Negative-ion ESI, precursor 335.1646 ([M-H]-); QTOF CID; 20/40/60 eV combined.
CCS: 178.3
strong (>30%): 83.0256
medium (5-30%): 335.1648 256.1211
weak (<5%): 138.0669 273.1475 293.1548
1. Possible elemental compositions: C15H21FN6O2 (+2.6 ppm), C19H25FO4 (-5.4 ppm), C13H29N4O2PS (-8.9 ppm); 42 CHNOPSFCl formulas within 10 ppm
2. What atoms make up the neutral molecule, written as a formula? C15H21FN6O2
3. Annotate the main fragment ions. 138.0669 C6H8N3O-, 83.0256 C3H3N2O-
4. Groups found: amide, tertiary amine, pyrrolidine, pyrazole
5. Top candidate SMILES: CCc1cc(C(=O)NCC2CC(F)CN2Cc2noc(C)n2)[nH]n1
